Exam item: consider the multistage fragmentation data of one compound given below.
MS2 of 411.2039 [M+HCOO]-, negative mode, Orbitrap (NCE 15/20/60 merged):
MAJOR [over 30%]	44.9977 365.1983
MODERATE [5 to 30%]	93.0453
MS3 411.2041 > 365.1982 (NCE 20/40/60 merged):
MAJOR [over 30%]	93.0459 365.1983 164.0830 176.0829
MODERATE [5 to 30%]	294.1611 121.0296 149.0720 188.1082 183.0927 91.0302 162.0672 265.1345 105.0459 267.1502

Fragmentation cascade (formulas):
C22H27N4O4- -(CH2O2)-> C21H25N4O2-
formula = C21H26N4O2
smiles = CCNC(=O)c1ccc(NCc2cccc(C(=O)N3CCCCC3)c2)nc1
